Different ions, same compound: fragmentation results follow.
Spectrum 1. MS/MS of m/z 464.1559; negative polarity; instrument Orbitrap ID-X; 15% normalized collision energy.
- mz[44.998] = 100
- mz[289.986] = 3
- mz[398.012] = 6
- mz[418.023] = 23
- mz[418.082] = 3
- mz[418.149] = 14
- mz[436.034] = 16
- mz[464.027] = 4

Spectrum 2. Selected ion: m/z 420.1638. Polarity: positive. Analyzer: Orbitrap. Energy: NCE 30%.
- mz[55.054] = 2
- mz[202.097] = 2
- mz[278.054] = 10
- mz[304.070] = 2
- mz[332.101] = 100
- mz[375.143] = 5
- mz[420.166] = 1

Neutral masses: 419.1577 from 464.1559 as [M+HCOO]-, 419.1565 from 420.1638 as [M+H]+.
FORMULA: C20H20F3N5O2
FRAGMENTS: from the [M+H]+ precursor, 375.143 C19H18F3N4O+, 332.101 C17H13F3N3O+, 278.054 C13H7F3N3O+
SMILES: CC(NCc1nc2ccc(Oc3cc(F)c(F)c(F)c3)nc2n1C1CCC1)C(N)=O
